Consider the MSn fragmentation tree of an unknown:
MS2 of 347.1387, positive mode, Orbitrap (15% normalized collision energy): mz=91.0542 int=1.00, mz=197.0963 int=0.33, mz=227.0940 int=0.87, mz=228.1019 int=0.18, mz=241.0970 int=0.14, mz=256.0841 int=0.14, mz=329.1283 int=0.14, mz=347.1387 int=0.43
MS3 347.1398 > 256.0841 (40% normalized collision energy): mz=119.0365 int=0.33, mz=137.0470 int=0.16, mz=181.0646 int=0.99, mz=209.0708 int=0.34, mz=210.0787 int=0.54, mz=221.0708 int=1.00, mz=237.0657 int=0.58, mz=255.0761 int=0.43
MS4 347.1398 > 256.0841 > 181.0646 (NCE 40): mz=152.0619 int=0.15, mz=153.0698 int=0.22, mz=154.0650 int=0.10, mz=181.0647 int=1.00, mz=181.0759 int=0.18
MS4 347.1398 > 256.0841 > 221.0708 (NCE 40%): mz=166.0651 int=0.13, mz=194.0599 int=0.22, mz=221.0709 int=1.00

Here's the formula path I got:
C21H19N2O3+ -(C7H7)-> C14H12N2O3+ -(CH3N2O2)-> C13H9O+
C21H19N2O3+ -(C7H7)-> C14H12N2O3+ -(H3O2)-> C14H9N2O+
{"adduct": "[M+H]+", "formula": "C21H18N2O3", "smiles": "O=C(O)c1ccccc1NN=Cc1ccccc1OCc1ccccc1"}
